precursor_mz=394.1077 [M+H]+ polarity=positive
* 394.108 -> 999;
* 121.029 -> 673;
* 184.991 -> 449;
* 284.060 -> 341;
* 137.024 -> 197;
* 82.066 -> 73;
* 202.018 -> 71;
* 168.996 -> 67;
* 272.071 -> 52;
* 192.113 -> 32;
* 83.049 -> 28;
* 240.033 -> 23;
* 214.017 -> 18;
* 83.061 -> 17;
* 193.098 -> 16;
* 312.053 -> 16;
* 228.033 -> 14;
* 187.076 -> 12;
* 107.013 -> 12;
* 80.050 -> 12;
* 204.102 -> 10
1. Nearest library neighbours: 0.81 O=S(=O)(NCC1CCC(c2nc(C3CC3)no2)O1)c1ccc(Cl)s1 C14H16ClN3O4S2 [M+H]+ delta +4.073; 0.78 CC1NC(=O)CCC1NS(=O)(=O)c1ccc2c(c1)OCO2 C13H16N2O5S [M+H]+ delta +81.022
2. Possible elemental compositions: C14H17F6NO5 (-1.7 ppm), C17H19N3O6S (+2.5 ppm), C20H21F2NOS2 (-7.2 ppm); 151 CHNOPSFCl formulas within 10 ppm
3. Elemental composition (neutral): C17H19N3O6S
4. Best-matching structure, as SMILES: O=S(=O)(NCC1CCC(c2nc(C3CC3)no2)O1)c1ccc2c(c1)OCO2
5. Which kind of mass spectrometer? Bruker timsTOF Pro 2
6. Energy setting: 20/40/60 eV combined
7. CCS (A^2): 184.8
